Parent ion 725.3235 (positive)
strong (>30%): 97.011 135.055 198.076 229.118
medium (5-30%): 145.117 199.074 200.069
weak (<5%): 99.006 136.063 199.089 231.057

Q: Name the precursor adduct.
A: [2M+H]+
Q: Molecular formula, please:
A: C18H23FN4OS
Q: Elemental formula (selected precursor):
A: C36H47F2N8O2S2+
Q: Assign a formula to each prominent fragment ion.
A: 135.055 C7H7N2O+, 97.011 C5H5S+
Q: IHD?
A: 9
Q: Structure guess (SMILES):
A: Cc1cnccc1NC(=O)N(C)CC1CC(F)CN1Cc1cccs1
Q: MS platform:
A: Bruker timsTOF Pro 2
Q: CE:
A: 60 eV
